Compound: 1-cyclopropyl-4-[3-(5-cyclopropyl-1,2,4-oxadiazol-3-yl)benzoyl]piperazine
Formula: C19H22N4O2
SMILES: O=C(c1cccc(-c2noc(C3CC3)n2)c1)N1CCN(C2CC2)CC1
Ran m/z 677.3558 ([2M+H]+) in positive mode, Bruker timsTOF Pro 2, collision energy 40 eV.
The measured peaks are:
213.0670 [16] 296.1387 [3] 339.1821 [100]
CCS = 272.8
